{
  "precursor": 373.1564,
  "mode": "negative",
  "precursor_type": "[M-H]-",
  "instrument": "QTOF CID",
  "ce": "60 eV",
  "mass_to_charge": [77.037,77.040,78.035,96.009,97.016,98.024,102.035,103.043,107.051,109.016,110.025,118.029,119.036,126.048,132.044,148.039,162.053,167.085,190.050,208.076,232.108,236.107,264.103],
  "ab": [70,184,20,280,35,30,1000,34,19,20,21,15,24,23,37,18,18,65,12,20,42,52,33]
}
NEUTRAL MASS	374.1630
PRECURSOR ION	C23H21N2O3-
FRAGMENTS	102.035 C7H4N-; 96.009 C4H2NO2-; 77.040 C6H5-
FORMULA	C23H22N2O3
RDBE	14
GROUPS	amide; lactam; benzene ring; furan
SMILES	N1(Cc2ccco2)CC(C(=O)NC(c2ccccc2)c2ccccc2)CC1=O
